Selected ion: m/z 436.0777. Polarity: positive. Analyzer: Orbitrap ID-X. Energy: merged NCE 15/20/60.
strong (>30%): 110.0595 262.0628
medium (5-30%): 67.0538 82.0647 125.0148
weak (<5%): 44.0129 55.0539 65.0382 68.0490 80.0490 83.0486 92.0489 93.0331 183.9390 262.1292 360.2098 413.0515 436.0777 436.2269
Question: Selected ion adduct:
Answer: [M+H]+
Question: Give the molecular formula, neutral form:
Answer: C21H19ClFNO4S
Question: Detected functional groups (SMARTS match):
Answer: amide; benzene ring; furan; aryl fluoride; aryl chloride
Question: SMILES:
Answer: Cc1cc(S(=O)(=O)C(CNC(=O)Cc2ccc(Cl)cc2)c2ccco2)ccc1F
Question: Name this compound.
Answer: 2-(4-chlorophenyl)-N-[2-(4-fluoro-3-methylbenzenesulfonyl)-2-(furan-2-yl)ethyl]acetamide
